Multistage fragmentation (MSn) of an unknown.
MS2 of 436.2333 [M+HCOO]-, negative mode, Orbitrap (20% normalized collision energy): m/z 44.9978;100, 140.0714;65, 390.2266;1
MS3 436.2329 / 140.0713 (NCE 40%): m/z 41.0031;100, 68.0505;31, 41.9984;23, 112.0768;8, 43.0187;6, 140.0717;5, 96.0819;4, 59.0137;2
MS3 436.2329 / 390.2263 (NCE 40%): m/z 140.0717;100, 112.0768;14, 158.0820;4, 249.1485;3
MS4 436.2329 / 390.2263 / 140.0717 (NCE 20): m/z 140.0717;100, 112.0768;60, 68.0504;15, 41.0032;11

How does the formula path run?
C23H34NO7-, minus C16H24O5 gives C7H10NO2-
C23H34NO7-, minus CH2O2 gives C22H32NO5-, minus C15H22O3 gives C7H10NO2-
1. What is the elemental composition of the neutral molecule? C22H33NO5
2. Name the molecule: Berkedrimane A
3. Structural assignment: CC(=O)NC(C(=O)OC1CCC(C)(C)C2CC=C3C(=O)OCC3C12C)C(C)C
4. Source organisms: Penicillium solitum
